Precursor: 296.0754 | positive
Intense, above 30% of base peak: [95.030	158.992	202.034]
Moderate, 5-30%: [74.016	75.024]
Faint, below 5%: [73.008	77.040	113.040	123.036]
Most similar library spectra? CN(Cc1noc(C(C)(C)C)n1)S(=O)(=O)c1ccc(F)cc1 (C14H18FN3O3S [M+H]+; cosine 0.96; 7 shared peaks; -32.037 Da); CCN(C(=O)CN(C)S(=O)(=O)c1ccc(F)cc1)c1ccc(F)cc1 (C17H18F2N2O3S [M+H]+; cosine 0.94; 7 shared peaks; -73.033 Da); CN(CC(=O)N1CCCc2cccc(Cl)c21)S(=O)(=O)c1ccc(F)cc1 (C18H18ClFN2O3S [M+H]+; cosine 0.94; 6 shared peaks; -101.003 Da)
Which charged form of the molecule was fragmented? [M+H]+
Q: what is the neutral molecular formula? C14H14FNO3S
Report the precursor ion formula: C14H15FNO3S+
Q: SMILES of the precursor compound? O=S(=O)(NCCOc1ccccc1)c1cccc(F)c1
Instrument: Bruker timsTOF Pro 2
Energy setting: stepped 20/40/60 eV
Collision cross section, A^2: 172.4
